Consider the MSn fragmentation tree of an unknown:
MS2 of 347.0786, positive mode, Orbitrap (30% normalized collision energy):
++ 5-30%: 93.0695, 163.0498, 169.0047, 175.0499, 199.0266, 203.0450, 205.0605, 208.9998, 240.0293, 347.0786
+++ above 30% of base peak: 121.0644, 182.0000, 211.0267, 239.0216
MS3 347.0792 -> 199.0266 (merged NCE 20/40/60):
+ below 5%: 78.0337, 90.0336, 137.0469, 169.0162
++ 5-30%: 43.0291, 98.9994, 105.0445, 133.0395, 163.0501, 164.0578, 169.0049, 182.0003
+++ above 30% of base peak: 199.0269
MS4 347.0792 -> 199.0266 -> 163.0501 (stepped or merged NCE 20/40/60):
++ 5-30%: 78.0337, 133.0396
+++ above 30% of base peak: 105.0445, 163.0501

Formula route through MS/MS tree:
C17H16ClN2O4+ -(C9H8O2)-> C8H8ClN2O2+ -(ClH)-> C8H7N2O2+
How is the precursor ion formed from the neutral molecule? [M+H]+. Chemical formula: C17H15ClN2O4. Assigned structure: Cc1ccc(OCC(=O)NN=Cc2cc3c(cc2Cl)OCO3)cc1. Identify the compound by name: N'-[(6-chloro-1,3-benzodioxol-5-yl)methylene]-2-(4-methylphenoxy)acetohydrazide.
